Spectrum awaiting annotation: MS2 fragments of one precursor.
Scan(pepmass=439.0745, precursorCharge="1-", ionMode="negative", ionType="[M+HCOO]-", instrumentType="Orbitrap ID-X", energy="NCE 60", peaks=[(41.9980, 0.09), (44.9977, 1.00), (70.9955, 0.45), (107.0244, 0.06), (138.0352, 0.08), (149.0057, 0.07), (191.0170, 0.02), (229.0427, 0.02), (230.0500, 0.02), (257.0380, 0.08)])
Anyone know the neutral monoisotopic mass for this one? 394.0763. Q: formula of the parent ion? C20H15F4N2O3S-. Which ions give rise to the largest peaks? 41.9980 CNO-. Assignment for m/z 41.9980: CNO-. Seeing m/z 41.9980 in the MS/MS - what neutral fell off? C19H15F4NO2S. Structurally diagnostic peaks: 41.9980 = cyanate. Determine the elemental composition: C19H14F4N2OS. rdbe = 12. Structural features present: amide, benzene ring, thiazole, trifluoromethyl, aryl fluoride. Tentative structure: s1cc(CCNC(=O)c2ccc(F)cc2)nc1-c1ccc(C(F)(F)F)cc1.
